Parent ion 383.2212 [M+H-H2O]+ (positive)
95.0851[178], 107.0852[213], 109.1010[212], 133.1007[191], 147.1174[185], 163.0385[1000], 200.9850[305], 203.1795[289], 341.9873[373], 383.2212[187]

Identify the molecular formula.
C24H32O5
Count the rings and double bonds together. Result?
9
What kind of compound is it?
Coumarins and derivatives
What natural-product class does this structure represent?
Shikimates and Phenylpropanoids / Coumarins
Identified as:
7-[(2,6-dihydroxy-2,5,5,8a-tetramethyl-3,4,4a,6,7,8-hexahydro-1H-naphthalen-1-yl)methoxy]chromen-2-one
Assigned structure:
CC1(O)CCC2C(C)(C)C(O)CCC2(C)C1COc1ccc2ccc(=O)oc2c1
Source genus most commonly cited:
Ferula
Instrument:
Orbitrap ID-X
Collision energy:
30% (normalized)
